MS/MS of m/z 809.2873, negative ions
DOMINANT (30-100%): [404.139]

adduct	[2M-H]-
formula	C18H23N5O4S
instrument	Bruker timsTOF Pro 2
collision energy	20/40/60 eV combined
ccs	275.8
